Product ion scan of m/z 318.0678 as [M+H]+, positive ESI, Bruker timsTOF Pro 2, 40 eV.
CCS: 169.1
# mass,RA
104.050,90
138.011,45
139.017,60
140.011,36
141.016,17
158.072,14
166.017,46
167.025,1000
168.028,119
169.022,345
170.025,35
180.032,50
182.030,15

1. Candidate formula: C12H16ClN3O3S
2. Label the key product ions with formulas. 166.017 C7H5ClN3+
3. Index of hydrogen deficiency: 6
4. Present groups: methoxy; aniline nitrogen; sulfonamide; benzene ring; pyrazole; aryl chloride
5. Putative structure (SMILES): CCC(CS(=O)(=O)Nc1ccc(Cl)c2cn[nH]c12)OC
